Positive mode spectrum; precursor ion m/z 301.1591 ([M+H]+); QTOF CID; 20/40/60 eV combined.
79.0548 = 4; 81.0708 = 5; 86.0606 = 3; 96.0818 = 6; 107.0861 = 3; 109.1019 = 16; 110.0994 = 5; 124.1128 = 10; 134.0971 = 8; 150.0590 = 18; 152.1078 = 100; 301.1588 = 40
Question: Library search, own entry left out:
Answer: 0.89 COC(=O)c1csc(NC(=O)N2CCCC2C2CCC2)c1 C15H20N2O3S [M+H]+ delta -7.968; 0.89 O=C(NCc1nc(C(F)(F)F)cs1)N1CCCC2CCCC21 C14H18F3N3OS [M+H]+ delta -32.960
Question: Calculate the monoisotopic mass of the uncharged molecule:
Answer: 300.1508
Question: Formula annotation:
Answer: C14H24N2O3S
Question: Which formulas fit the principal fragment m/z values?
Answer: 152.1078 C9H14NO+, 150.0590 C5H12NO2S+, 134.0971 C9H12N+, 124.1128 C8H14N+, 109.1019 C8H13+, 96.0818 C6H10N+, 81.0708 C6H9+, 79.0548 C6H7+
Question: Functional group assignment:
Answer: sulfone; urea; pyrrolidine
Question: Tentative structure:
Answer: C1CCC(C2CCC2)N1C(=O)NCC1CCCS1(=O)=O
